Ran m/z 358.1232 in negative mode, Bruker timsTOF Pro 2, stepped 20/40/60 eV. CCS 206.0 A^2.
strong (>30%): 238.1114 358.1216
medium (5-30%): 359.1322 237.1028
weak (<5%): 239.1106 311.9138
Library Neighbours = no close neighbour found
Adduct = [M-H]-
Candidate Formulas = C12H20F3N3O6 (+0.2 ppm), C18H21N3O3S (+0.3 ppm), C15H28ClF2NS2 (-4.2 ppm), C13H27FNO5PS (-7.5 ppm), C13H19ClFN7O2 (+8.9 ppm); 77 CHNOPSFCl formulas within 10 ppm
Formula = C18H21N3O3S
Fragments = 238.1114 C15H14N2O-; 237.1028 C15H13N2O-
Smiles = Cc1ccc(NC(=O)c2cccc(CN)c2)cc1S(=O)(=O)NC1CC1
